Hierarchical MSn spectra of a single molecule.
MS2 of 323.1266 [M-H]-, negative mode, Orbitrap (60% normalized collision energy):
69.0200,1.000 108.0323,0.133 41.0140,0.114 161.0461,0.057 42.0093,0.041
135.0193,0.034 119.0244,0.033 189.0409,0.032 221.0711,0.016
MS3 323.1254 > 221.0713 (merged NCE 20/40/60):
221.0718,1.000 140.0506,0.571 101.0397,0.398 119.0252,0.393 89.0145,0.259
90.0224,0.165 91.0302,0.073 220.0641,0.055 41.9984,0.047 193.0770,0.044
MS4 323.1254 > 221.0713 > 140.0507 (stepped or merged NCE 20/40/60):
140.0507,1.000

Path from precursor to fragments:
C16H15N6O2- -(C2H6N4O)-> C14H9N2O-
Formula: C16H16N6O2
Smiles: COc1ncccc1NC(=O)C(Cc1ccccc1)n1cnnn1
